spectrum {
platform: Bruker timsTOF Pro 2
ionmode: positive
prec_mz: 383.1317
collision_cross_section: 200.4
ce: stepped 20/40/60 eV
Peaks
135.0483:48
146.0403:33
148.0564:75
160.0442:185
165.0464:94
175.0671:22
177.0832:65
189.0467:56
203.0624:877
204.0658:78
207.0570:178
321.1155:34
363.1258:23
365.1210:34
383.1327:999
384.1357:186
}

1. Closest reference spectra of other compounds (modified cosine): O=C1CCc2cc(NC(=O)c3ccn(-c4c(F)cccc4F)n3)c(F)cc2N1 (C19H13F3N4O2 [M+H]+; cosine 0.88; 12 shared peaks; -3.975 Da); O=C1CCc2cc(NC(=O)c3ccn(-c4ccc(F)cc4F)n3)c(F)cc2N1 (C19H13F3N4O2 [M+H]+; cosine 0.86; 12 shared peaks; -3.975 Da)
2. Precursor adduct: [M+H]+
3. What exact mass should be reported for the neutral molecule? 382.1241
4. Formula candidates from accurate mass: C13H21F6N2O2P (-0.2 ppm), C20H16F2N4O2 (+0.8 ppm), C13H23ClN4O7 (-2.9 ppm), C11H22ClF3N4O5 (+3.5 ppm); 137 CHNOPSFCl formulas within 10 ppm
5. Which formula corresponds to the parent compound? C20H16F2N4O2
6. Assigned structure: c1(F)ccc(-n2ccc(C(=O)Nc3cc4c(cc3F)NC(=O)CC4)n2)c(C)c1
